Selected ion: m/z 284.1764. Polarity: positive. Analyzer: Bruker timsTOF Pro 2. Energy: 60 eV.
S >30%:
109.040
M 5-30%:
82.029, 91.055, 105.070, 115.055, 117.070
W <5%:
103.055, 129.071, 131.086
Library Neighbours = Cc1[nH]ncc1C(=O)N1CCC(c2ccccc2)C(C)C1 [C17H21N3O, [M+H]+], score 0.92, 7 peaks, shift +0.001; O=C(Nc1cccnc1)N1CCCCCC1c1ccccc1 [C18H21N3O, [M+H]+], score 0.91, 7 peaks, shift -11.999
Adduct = [M+H]+
Formula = C17H21N3O
Fragments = 115.055 C9H7+, 109.040 C5H5N2O+, 91.055 C7H7+
Diagnostic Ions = 91.055 = benzyl/tropylium
Smiles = Cc1[nH]ncc1C(=O)N1CCCC(c2ccccc2)CC1
